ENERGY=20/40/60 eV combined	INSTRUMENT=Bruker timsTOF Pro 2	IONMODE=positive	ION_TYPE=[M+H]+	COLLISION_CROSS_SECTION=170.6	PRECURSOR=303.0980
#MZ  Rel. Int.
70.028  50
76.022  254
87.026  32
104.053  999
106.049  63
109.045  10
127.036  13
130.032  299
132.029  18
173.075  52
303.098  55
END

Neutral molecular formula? C13H16F2N2O2S. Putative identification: N-[2-(3,4-difluorophenoxy)ethyl]thiomorpholine-4-carboxamide. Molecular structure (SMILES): O=C(NCCOc1ccc(F)c(F)c1)N1CCSCC1.
